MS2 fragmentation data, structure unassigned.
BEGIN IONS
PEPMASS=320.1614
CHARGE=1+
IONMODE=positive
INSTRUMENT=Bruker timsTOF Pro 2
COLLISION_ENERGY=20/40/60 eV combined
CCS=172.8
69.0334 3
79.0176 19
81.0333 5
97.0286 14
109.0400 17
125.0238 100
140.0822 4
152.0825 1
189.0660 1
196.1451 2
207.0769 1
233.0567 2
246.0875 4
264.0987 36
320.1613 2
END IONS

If [M+H]+ is correct, the neutral compound is 320.1614 - 1.0073 = 319.1541 Da.
Of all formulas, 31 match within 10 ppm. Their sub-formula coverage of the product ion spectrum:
C9H21N9O2S +0.7 ppm, 100%
C14H26NO5P -2.3 ppm, 100%
C16H21N3O4 +2.9 ppm, 100%
Tie-break: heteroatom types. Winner C16H21N3O4 (+2.9 ppm, RDBE 8); runner-up C9H21N9O2S needs more element kinds.
Subformula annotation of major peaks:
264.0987 C12H14N3O4+, loss of butene (C4H8)
246.0875 C12H12N3O3+, loss of C4H10O
125.0238 C6H5O3+, loss of C10H17N3O
109.0400 C5H5N2O+, loss of C11H17NO3
97.0286 C5H5O2+, loss of C11H17N3O2
81.0333 C5H5O+, loss of C11H17N3O3
79.0176 C5H3O+, loss of C11H19N3O3
Putative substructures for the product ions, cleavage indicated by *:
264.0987 *n1nc(C(=O)N(C)Cc2ccc(C(=O)O)o2)cc1C
246.0875 *C(=O)c1ccc(CN(C)C(=O)c2cc(C)n(*)n2)o1
125.0238 *Cc1ccc(C(=O)O)o1
109.0400 *C(=O)c1cc(C)n(*)n1
The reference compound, Cc1cc(C(=O)N(C)Cc2ccc(C(=O)O)o2)nn1C(C)(C)C, has the formula C16H21N3O4.
